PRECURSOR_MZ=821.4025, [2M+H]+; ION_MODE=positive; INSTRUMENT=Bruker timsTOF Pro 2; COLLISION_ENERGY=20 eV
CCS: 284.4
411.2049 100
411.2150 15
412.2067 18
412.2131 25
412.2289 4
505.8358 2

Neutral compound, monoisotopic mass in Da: 410.1988. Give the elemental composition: C19H30N4O4S.
